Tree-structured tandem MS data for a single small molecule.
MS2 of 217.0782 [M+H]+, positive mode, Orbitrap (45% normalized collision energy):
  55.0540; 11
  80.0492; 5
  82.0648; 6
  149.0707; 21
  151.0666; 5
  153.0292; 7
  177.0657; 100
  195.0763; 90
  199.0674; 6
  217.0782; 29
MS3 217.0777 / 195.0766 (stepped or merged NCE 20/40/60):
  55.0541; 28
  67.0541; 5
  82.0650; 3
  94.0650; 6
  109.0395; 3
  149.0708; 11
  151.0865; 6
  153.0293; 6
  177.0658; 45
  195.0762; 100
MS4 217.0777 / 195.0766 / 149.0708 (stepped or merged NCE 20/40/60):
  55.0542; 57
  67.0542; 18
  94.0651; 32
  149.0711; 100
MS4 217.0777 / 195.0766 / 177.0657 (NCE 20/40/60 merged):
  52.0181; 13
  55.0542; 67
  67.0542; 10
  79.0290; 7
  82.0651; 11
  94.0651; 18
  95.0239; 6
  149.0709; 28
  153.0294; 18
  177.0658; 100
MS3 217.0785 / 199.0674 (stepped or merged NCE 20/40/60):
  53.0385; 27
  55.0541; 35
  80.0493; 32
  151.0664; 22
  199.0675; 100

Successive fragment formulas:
C9H11F2N2O2+, minus H2O gives C9H9F2N2O+
Formula: C9H10F2N2O2
Smiles: O=C(O)c1c(C(F)F)nc2n1CCCC2
